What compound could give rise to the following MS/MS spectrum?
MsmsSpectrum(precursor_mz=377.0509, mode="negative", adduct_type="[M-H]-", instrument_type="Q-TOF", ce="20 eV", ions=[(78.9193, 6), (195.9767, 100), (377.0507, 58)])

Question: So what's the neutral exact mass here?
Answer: 378.0579
Question: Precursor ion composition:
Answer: C17H18BrN2O3-
Question: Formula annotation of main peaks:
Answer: 195.9767 C8H7BrN-; 78.9193 Br-
Question: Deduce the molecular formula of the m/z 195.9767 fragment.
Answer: C8H7BrN-
Question: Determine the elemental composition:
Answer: C17H19BrN2O3
Question: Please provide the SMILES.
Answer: O=C(O)C1CCC(C(=O)N2CCc3ccc(Br)cc32)N1C1CC1
